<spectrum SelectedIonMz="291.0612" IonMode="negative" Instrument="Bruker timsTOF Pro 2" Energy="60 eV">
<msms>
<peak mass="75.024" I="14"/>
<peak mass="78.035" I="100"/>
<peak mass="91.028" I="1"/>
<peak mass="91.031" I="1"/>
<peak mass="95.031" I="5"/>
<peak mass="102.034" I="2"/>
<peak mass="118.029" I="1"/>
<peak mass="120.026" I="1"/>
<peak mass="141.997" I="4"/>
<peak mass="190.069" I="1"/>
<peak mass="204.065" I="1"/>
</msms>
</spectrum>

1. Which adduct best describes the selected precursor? [M-H]-
2. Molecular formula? C14H13FN2O2S
3. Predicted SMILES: O=S(=O)(NC1(c2ccccc2F)CC1)c1cccnc1
